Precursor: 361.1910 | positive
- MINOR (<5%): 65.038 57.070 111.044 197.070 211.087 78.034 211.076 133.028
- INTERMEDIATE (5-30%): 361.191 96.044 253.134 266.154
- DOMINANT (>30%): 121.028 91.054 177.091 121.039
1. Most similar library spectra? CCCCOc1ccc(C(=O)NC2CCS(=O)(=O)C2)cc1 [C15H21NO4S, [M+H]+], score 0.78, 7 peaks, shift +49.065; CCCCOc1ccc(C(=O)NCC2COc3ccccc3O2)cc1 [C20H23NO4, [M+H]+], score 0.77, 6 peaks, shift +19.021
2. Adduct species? [M+H]+
3. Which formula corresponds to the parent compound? C23H24N2O2
4. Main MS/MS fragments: 177.091 C11H13O2+, 121.028 C7H5O2+, 91.054 C7H7+
5. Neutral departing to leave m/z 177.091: C12H12N2
6. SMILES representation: c1cc(OCC(C)C)ccc1C(=O)N(Cc1ccccc1)c1ccccn1
7. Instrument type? Orbitrap ID-X
8. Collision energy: merged NCE 20/30/60
